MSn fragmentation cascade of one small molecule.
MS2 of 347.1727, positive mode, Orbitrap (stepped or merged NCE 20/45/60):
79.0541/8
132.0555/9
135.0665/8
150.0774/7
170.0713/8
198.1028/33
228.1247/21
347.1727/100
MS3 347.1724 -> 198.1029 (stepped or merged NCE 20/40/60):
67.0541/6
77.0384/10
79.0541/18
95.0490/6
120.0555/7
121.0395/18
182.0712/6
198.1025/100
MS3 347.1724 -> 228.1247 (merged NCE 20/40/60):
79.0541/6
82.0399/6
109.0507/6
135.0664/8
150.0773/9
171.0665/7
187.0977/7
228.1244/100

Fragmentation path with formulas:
C18H19N8+ -(C6H7N5)-> C12H12N3+
C18H19N8+ -(C6H5N3)-> C12H14N5+
Which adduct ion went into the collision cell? [M+H]+. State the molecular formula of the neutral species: C18H18N8. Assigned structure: c1cc(N2CC3CCN(c4nccn5c(C)nnc45)C3C2)ncc1C#N.
